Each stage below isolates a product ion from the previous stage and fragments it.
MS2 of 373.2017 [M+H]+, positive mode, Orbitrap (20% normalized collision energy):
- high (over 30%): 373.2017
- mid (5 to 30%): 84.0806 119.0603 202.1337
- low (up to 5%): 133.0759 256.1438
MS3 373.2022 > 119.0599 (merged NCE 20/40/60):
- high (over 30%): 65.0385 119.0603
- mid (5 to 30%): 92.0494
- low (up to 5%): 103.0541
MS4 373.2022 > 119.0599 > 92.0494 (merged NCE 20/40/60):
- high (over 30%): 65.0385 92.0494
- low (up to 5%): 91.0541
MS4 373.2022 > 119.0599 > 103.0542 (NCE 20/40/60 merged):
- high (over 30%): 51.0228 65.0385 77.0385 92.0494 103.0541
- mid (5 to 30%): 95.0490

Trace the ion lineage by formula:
C23H25N4O+ -(C16H18N2O)-> C7H7N2+ -(CHN)-> C6H6N+
Molecular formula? C23H24N4O
Assigned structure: O=C(CCn1ccc2ccccc21)N1CCCCC1c1nc2ccccc2[nH]1
